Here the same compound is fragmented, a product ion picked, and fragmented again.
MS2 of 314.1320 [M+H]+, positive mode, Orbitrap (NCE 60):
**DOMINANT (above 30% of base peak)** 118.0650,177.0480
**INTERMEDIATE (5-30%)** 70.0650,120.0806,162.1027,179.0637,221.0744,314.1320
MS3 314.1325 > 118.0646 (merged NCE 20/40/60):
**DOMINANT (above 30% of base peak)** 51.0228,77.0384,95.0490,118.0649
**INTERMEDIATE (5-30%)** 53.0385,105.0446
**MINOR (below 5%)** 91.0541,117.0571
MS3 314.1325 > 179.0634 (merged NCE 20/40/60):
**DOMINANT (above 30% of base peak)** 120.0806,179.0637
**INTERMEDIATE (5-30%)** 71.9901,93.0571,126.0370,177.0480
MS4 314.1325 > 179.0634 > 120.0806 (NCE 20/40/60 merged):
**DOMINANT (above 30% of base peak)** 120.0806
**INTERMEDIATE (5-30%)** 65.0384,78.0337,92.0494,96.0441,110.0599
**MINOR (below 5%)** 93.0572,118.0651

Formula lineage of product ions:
C17H20N3OS+ -(C8H9NO)-> C9H11N2S+ -(CHNS)-> C8H10N+
Formula: C17H19N3OS
Smiles: CC(=O)c1c(N2CCCC2)nc(=S)n(-c2ccccc2)c1C
Name: 1-[6-methyl-1-phenyl-4-(1-pyrrolidinyl)-2-thioxo-1,2-dihydro-5-pyrimidinyl]ethanone
